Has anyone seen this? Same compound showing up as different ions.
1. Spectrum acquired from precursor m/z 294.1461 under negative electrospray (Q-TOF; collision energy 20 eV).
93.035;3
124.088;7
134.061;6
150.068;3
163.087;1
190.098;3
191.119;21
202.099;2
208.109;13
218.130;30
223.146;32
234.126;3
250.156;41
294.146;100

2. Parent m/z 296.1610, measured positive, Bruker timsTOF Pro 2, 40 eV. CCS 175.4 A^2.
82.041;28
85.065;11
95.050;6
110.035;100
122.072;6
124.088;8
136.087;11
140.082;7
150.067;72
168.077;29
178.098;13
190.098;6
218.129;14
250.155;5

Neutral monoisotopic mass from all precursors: 295.1534 from 294.1461 as [M-H]-, 295.1537 from 296.1610 as [M+H]+.
Which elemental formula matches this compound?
C14H21N3O4
Top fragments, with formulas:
from the [M+H]+ precursor, 218.129 C12H16N3O+; 168.077 C7H10N3O2+; 150.067 C7H8N3O+; 110.035 C4H4N3O+; 82.041 C3H4N3+
Which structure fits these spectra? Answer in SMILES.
COC1(CC(=O)Nc2cnn(C(C)(C)C(=O)O)c2)CCC1
